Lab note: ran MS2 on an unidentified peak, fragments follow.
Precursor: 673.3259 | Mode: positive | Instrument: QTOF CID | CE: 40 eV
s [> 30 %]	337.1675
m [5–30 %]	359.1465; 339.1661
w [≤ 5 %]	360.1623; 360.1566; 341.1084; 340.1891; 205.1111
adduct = [2M+H]+
formula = C19H20N4O2
smiles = Cc1cccc2cc(C(=O)N3CCCN(c4cccnn4)CC3)oc12
